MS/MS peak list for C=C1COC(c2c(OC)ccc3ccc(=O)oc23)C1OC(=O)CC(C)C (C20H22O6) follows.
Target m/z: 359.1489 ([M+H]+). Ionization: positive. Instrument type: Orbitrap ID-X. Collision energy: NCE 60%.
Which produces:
- Large: 131.049 [C9H7O+]
- Medium: 57.070 [C4H9+], 91.054 [C7H7+], 103.054 [C8H7+], 115.054 [C9H7+], 147.044 [C9H7O2+], 159.044 [C10H7O2+], 171.044 [C11H7O2+], 172.052 [C11H8O2+], 175.039 [C10H7O3+], 189.055 [C11H9O3+], 199.039 [C12H7O3+]
